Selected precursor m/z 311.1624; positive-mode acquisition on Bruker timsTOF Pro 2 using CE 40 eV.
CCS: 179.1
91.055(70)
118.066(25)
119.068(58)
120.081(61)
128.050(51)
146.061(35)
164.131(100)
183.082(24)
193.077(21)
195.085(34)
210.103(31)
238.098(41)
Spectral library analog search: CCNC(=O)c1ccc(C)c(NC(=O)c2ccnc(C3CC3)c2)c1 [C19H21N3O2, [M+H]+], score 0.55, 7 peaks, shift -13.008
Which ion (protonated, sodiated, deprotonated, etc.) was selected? [M+H]+
Candidate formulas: C13H27FN2OS2 (+0.8 ppm), C8H20ClFN10 (+2.0 ppm), C16H18N6O (+2.9 ppm), C18H24F2S (-5.0 ppm); 32 CHNOPSFCl formulas within 10 ppm
Formula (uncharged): C16H18N6O
What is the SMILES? CN(C)CCc1ccc(NC(=O)c2cccn3nnnc23)cc1
